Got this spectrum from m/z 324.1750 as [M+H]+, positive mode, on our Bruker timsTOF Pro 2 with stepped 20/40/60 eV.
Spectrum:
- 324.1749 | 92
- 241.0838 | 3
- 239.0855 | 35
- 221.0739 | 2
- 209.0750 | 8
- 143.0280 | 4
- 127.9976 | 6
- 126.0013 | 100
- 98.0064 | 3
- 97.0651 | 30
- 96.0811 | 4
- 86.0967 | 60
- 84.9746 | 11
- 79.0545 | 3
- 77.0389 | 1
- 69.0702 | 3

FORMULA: C16H25N3O2S
SMILES: Cc1nscc1C(=O)NCC1(N2CCCCC2)CCOCC1
